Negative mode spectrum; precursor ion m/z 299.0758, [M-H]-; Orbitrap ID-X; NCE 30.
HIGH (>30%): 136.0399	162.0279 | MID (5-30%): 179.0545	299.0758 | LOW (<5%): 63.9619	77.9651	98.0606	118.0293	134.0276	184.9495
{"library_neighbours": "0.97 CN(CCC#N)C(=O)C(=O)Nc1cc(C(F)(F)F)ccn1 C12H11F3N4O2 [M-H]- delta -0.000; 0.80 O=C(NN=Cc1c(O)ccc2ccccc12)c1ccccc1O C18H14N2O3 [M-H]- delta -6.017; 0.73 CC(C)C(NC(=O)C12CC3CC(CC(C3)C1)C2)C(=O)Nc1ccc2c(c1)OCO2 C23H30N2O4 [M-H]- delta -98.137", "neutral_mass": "300.0834", "formula": "C12H11F3N4O2", "rdbe": "8", "groups": "amide; phenol; benzene ring; trifluoromethyl", "smiles": "CC(NC(=O)c1ccccc1O)c1nc(C(F)(F)F)n[nH]1"}
